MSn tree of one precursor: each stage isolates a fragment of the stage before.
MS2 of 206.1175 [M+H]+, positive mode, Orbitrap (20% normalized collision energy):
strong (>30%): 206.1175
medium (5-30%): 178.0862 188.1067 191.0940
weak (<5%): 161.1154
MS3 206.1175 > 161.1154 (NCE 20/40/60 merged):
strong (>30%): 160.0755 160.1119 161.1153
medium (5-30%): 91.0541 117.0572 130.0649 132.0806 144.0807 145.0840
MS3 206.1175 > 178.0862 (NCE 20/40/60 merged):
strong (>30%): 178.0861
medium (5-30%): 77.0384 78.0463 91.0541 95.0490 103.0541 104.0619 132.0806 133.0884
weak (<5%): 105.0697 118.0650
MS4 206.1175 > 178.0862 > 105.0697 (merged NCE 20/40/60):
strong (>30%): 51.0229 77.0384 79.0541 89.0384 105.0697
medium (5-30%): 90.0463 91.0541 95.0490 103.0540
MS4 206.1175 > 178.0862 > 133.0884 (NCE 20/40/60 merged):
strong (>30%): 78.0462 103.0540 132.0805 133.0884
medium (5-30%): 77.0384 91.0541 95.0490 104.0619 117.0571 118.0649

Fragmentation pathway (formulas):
C12H16NO2+ -(C2H4)-> C10H12NO2+ -(C2H3NO2)-> C8H9+
C12H16NO2+ -(C2H4)-> C10H12NO2+ -(CHO2)-> C9H11N+
Formula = C12H15NO2
Smiles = CN1CCCc2cc(CC(=O)O)ccc21
